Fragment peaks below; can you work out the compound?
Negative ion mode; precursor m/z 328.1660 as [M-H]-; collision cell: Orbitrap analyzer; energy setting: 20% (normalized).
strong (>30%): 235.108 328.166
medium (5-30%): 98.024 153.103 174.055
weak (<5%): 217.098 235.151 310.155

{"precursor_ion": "C18H22N3O3-", "formula": "C18H23N3O3", "groups": "amide; ketone; benzene ring", "smiles": "CC1(C)CC(=O)CC(=NNC(=O)CCC(=O)Nc2ccccc2)C1"}
